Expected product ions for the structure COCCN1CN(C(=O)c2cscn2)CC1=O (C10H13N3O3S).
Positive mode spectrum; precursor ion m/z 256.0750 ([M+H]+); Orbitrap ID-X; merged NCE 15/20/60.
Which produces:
<peak_mz>56.049 58.065 59.049 88.075 111.985 129.995 141.012 169.007</peak_mz>
<I>13 7 9 100 12 73 33 18</I>
